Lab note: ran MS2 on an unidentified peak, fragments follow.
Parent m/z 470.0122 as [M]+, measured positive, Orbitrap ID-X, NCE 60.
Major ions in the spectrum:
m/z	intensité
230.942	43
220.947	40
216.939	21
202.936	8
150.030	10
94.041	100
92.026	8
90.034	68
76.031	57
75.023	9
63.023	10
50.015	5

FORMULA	C19H13IN5O2+
NAME	Iodonitrotetrazolium
SMILES	c1cc(I)ccc1-n1nc(-c2ccccc2)n[n+]1-c1ccc([N+](=O)[O-])cc1
